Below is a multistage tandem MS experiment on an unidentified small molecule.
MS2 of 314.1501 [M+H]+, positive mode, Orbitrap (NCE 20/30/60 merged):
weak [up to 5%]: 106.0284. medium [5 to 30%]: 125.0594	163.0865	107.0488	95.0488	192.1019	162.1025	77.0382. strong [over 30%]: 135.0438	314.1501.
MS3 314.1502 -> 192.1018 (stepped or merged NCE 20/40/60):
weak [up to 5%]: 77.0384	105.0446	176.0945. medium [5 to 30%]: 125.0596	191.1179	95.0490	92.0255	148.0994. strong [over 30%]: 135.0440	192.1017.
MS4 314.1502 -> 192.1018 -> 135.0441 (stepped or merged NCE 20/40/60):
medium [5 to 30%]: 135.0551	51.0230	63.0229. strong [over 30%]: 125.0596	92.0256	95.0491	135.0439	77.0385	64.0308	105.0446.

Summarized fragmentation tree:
C17H20N3O3+ -(C6H6N2O)-> C11H14NO2+ -(C3H7N)-> C8H7O2+
- Neutral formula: C17H19N3O3
- Report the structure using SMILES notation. COc1cccc(C(=O)NCCCNC(=O)c2ccncc2)c1
